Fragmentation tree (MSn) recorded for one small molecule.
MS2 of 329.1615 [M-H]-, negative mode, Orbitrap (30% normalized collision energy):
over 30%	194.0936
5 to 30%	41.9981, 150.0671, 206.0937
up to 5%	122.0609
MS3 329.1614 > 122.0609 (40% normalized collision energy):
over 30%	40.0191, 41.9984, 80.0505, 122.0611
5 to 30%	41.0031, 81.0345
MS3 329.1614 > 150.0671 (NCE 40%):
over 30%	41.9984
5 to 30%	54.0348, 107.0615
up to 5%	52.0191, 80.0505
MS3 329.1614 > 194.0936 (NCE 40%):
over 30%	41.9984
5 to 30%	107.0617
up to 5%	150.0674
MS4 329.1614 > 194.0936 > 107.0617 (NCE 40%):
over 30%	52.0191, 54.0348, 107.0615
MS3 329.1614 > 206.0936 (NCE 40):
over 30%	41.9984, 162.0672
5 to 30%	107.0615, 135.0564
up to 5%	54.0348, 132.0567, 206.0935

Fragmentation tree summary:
C17H21N4O3- -(C10H13N3O2)-> C7H8NO-
C17H21N4O3- -(C10H13NO2)-> C7H8N3O-
C17H21N4O3- -(C8H9NO)-> C9H12N3O2- -(C3H5NO2)-> C6H7N2-
C17H21N4O3- -(C7H9NO)-> C10H12N3O2-
Question: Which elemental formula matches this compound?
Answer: C17H22N4O3
Question: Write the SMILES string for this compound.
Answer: Cc1cc(C)c(CNC(=O)c2n[nH]c3c2CC(C)OC3C)c(=O)[nH]1
